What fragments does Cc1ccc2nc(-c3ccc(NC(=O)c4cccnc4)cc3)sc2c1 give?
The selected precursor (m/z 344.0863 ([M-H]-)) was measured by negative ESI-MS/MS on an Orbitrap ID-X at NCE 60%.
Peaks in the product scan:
strong (>30%): 41.9980 [CNO-]
medium (5-30%): 78.0343 [C5H4N-] 148.0219 [C8H6NS-] 239.0639 [C14H11N2S-] 240.0478 265.0430 [C15H9N2OS-] 344.0852 [C20H14N3OS-]
weak (<5%): 237.0482 [C14H9N2S-]
